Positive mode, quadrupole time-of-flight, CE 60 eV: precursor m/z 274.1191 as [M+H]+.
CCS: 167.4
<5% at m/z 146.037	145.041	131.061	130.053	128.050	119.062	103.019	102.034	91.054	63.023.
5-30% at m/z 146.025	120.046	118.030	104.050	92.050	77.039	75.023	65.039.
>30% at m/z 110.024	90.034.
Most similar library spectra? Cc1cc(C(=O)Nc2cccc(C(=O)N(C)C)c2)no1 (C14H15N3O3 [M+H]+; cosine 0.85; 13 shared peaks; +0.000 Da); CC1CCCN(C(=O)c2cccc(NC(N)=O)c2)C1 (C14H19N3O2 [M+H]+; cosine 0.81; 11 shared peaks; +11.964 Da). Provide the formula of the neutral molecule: C14H15N3O3. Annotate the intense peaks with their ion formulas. 146.025 C8H4NO2+; 118.030 C7H4NO+; 110.024 C5H4NO2+; 92.050 C6H6N+; 90.034 C6H4N+. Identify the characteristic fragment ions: 77.039 = phenyl. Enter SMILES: CCNC(=O)c1cccc(NC(=O)c2cc(C)on2)c1.
